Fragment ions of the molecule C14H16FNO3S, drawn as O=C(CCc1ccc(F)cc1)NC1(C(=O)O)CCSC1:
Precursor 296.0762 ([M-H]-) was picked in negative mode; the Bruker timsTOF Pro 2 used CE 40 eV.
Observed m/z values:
95.030 17
102.039 2
121.046 49
123.062 6
149.041 71
165.072 55
166.067 7
190.067 3
206.098 100
